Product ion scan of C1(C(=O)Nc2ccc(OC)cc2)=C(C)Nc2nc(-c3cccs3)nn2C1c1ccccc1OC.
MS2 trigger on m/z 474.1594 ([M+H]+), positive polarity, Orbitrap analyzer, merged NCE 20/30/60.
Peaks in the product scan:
    125.016 / 5
    148.075 / 5 [C9H10NO+]
    159.080 / 3 [C11H11O+]
    185.060 / 15 [C12H9O2+]
    191.038 / 24
    193.018 / 43
    242.117 / 3
    308.128 / 6 [C19H18NO3+]
    323.096 / 3 [C17H15N4OS+]
    351.091 / 100 [C18H15N4O2S+]
    366.102 / 4 [C18H16N5O2S+]
    474.159 / 15 [C25H24N5O3S+]
